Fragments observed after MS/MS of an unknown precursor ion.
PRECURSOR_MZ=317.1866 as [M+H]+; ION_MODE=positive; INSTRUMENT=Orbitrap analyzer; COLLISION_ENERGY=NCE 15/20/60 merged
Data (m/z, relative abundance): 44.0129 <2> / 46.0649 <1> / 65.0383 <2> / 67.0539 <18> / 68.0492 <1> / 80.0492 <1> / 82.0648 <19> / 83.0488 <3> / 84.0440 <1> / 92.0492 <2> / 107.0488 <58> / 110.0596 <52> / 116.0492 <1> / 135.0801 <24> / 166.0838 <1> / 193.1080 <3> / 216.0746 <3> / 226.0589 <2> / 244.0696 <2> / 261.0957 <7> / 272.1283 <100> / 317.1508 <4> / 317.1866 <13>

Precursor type [M+H]+; M(neutral) = 317.1866 - 1.0073 = 316.1793 Da.
How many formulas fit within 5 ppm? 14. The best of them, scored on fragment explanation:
C11H24N8OS -0.2 ppm, 95%
C15H25FN2O4 -1.6 ppm, 94%
C18H24N2O3 +2.0 ppm, 94%
Rather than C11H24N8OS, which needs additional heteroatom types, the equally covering C18H24N2O3 is selected (+2.0 ppm, RDBE 8).
Candidate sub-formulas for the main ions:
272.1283 C16H18NO3+, loss of dimethylamine or ethylamine (C2H7N)
135.0801 C9H11O+, loss of C9H14N2O2
110.0596 C6H8NO+, loss of C12H17NO2
107.0488 C7H7O+, loss of C11H18N2O2; hydroxybenzyl
83.0488 C5H7O+, loss of C13H18N2O2
82.0648 C5H8N+, loss of C13H17NO3
67.0539 C5H7+, loss of C13H18N2O3
The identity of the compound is CCOc1ccc(CC(=O)NCC(c2ccco2)N(C)C)cc1, formula C18H24N2O3.
